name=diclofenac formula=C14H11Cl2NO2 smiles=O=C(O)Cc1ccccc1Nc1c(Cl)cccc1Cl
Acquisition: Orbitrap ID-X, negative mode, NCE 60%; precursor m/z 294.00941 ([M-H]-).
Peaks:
moderate | 196.07613 [C13H10NO-] / 214.04204 [C13H9ClN-]
intense | 178.06570 [C13H8N-]
